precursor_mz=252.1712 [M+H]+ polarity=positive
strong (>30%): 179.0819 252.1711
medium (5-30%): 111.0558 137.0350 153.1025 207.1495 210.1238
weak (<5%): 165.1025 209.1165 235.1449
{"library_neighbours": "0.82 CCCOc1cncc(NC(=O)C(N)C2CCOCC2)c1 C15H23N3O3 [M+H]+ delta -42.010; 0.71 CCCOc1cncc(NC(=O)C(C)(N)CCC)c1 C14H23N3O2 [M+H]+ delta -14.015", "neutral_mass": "251.1634", "formula": "C13H21N3O2", "fragments": "210.1238 C10H16N3O2+; 207.1495 C12H19N2O+; 179.0819 C9H11N2O2+; 153.1025 C8H13N2O+; 137.0350 C6H5N2O2+", "neutral_losses": "C3H6 (propene) to 210.1238; CH3NO (formamide (or NH3 + CO)) to 207.1495", "smiles": "CCCOc1cncc(NC(=O)C(N)C(C)C)c1", "instrument": "Bruker timsTOF Pro 2", "collision_energy": "20 eV", "ccs": "167.4"}
